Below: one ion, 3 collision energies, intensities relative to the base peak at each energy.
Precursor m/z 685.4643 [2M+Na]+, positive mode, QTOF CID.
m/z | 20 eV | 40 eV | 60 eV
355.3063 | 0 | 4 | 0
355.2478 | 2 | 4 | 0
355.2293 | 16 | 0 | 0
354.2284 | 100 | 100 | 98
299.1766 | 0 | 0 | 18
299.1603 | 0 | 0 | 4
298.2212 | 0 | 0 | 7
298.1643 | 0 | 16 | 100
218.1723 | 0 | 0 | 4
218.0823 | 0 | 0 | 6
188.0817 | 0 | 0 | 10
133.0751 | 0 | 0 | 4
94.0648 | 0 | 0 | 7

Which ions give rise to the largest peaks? 298.1643 C14H21N5NaO+. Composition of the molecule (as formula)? C18H29N5O. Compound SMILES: C(NC(=O)Nc1cc(C(C)(C)C)nn1C(C)(C)C)c1ccn(C)c1.
